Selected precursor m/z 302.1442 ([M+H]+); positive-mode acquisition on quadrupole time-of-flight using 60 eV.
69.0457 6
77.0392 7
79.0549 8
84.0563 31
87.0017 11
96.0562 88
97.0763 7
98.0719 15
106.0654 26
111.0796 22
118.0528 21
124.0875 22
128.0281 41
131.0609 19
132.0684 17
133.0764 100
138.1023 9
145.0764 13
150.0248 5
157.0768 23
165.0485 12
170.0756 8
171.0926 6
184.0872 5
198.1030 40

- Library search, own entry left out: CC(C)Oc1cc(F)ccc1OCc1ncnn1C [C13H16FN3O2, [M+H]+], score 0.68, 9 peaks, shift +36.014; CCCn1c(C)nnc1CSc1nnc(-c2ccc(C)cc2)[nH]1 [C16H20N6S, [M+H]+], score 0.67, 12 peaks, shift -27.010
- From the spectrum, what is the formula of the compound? C15H19N5S
- Key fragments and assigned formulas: 133.0764 C8H9N2+, 131.0609 C8H7N2+, 128.0281 C4H6N3S+, 124.0875 C6H10N3+, 118.0528 C7H6N2+, 111.0796 C5H9N3+, 96.0562 C4H6N3+, 84.0563 C3H6N3+
- RDBE: 9
- Which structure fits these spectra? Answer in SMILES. CCCn1c(C)nnc1CSc1nc2cc(C)ccc2[nH]1
